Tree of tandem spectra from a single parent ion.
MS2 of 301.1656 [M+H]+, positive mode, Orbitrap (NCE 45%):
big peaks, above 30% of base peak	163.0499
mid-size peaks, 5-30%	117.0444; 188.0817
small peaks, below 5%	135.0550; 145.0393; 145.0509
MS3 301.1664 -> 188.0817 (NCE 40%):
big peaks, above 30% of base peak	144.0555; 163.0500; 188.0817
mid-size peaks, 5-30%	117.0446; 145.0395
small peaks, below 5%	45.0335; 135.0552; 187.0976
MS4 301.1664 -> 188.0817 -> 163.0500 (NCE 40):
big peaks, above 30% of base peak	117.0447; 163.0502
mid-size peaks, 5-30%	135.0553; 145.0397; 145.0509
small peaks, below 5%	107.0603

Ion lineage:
C16H21N4O2+ -(C6H11NO)-> C10H10N3O+
FORMULA	C16H20N4O2
SMILES	CC(C)CC1C(=O)NCCN1C(=O)c1cc2cnccc2[nH]1
